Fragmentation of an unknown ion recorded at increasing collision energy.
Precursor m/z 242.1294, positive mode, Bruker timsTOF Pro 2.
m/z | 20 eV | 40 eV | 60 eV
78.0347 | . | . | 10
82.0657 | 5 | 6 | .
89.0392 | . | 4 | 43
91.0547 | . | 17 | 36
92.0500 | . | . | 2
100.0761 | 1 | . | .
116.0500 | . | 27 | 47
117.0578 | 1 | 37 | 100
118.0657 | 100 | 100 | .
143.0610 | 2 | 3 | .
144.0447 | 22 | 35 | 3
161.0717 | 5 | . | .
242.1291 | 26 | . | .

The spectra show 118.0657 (C8H8N+) as the strongest signal at low energy, with 117.0578 (C8H7N+) taking its place at high energy.
Which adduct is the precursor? [M+H]+
MS2 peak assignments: 144.0447 C9H6NO+; 118.0657 C8H8N+; 117.0578 C8H7N+; 116.0500 C8H6N+; 78.0347 C5H4N+
Assigned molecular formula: C14H15N3O
Deduced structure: CCC(CC#N)NC(=O)c1cc2ccccn2c1
